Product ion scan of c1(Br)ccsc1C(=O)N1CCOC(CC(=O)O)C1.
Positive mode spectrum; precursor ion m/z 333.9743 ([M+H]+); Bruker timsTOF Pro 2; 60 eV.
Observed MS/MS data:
5-30%	81.988	160.907	109.983	116.935
>30%	188.901
CCS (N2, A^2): 157.4
